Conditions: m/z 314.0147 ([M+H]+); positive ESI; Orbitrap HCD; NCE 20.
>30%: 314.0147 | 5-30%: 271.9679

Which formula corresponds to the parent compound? C11H12IN3
Give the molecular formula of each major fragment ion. 271.9679 C8H7IN3+
Proposed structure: CC(C)Nc1ncnc2ccc(I)cc12
